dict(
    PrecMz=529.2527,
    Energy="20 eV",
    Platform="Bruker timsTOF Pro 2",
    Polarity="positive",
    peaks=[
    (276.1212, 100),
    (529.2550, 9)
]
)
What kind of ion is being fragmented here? [2M+Na]+
Assigned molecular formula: C13H19NO4
State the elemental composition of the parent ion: C26H38N2NaO8+
Which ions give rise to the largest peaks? 276.1212 C13H19NNaO4+
